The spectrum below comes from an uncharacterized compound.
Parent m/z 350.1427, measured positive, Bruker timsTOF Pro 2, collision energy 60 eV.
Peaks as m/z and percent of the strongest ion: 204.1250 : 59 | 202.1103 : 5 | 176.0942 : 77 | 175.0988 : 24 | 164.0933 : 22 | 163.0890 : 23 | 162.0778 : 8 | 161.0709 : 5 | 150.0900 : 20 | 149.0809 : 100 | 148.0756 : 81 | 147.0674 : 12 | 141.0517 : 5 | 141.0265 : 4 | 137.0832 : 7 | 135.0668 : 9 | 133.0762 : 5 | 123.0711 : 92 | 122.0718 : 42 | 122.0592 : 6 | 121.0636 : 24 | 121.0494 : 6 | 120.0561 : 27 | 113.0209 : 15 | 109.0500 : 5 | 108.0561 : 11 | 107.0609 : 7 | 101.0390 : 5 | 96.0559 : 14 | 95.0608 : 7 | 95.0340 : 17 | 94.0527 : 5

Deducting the [M+H]+ adduct from the precursor gives 350.1427 - 1.0073 = 349.1354 Da.
Of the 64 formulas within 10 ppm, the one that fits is C16H17F2N5O2 (+1.1 ppm, RDBE 10).
Annotated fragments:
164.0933 C7H10N5+, loss of C9H8F2O2
162.0778 C7H8N5+, loss of C9H10F2O2
149.0809 C7H9N4+, loss of C9H9F2NO2
135.0668 C6H7N4+, loss of C10H11F2NO2
113.0209 C6H3F2+, loss of C10H15N5O2
Formula C16H17F2N5O2 - structure CCc1cc(NCC(O)COc2ccc(F)c(F)c2)n2ncnc2n1.
